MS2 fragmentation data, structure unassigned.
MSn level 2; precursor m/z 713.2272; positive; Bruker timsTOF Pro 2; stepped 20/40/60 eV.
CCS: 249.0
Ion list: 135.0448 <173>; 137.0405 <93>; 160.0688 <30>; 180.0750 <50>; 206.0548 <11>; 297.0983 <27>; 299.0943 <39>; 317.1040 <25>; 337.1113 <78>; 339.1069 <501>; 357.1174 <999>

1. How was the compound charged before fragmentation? [2M+H]+
2. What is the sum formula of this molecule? C15H15F3N4O3
3. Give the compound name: 3-[({[1-ethyl-5-(trifluoromethyl)-1H-pyrazol-4-yl]carbamoyl}amino)methyl]benzoic acid
4. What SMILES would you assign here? N(Cc1cccc(C(=O)O)c1)C(=O)Nc1cnn(CC)c1C(F)(F)F
